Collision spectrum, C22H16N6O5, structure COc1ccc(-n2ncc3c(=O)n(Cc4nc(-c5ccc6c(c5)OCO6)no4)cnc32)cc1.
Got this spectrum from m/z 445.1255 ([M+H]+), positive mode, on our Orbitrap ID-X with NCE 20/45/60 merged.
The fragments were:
pic 198.0660 intensité 31, pic 216.0767 intensité 42, pic 225.0770 intensité 40 <C12H9N4O+>, pic 226.0611 intensité 36 <C12H8N3O2+>, pic 228.0766 intensité 27, pic 255.0874 intensité 100 <C13H11N4O2+>
pic 283.0830 intensité 50, pic 445.1255 intensité 60 <C22H17N6O5+>
